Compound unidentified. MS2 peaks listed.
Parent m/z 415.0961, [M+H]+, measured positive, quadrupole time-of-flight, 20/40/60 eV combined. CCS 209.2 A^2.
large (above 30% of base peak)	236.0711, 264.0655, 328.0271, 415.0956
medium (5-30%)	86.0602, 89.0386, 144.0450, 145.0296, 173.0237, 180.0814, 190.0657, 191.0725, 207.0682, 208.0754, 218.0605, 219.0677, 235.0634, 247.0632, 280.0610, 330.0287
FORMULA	C20H18N2O6S
SMILES	O=C(Nc1ccc(S(=O)(=O)N2CCOCC2)cc1)c1cc(=O)c2ccccc2o1
